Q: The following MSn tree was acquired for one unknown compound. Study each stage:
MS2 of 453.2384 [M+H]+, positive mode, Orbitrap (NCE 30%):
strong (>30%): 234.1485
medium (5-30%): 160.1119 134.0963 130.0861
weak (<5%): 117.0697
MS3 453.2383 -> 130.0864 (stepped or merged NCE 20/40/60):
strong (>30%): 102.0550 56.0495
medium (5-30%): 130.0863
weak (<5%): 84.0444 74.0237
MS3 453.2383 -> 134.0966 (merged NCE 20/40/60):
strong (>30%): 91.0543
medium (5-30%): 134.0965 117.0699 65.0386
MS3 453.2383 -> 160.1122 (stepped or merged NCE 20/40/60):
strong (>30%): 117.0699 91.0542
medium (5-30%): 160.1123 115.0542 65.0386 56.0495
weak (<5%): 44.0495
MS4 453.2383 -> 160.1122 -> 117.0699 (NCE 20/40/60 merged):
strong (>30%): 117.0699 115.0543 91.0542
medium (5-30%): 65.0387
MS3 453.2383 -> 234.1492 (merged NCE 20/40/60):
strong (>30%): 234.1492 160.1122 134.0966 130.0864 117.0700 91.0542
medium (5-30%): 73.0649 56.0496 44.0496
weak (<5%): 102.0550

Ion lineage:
C26H33N2O5+ -(C20H21NO3)-> C6H12NO2+
C26H33N2O5+ -(C17H21NO5)-> C9H12N+
C26H33N2O5+ -(C15H19NO5)-> C11H14N+ -(C2H5N)-> C9H9+
C26H33N2O5+ -(C12H13NO3)-> C14H20NO2+
Formula: C26H32N2O5
Smiles: CCOC(=O)C(CCc1ccccc1)NC(C)C(=O)N(CC(=O)O)C1Cc2ccccc2C1
Name: Delapril
